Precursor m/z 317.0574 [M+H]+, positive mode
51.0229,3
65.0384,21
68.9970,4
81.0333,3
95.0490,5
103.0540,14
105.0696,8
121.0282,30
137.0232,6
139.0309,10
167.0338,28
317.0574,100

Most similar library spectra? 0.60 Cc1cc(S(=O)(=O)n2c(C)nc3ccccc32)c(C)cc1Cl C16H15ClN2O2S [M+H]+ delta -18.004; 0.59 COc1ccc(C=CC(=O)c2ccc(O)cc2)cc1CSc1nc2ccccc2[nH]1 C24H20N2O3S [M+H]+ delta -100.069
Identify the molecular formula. C17H13ClO4
Assign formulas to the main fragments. 139.0309 C8H8Cl+; 105.0696 C8H9+; 103.0540 C8H7+
Annotation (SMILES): Cc1cc(Oc2coc3cc(O)ccc3c2=O)cc(C)c1Cl
Instrument: Orbitrap ID-X, MSn scans merged into one pseudo-MS2
Which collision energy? merged NCE 20/40/45/60
